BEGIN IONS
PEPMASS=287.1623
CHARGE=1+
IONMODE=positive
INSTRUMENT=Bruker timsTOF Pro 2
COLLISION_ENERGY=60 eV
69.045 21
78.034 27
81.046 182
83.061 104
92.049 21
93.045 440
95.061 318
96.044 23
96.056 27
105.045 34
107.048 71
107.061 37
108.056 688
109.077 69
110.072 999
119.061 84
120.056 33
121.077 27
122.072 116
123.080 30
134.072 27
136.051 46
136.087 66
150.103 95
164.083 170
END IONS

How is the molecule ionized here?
[M+H]+
What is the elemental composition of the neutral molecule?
C14H18N6O
What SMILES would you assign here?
CN(Cc1cnccn1)C1CCN(c2cnn(C)c2)C1=O
